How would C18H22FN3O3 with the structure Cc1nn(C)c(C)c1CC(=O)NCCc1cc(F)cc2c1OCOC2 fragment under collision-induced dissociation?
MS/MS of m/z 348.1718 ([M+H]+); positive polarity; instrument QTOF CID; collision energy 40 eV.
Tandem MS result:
- large: 123.0924
- medium: 151.0562 / 151.0875 / 318.1621
- small: 149.0716
CCS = 177.9
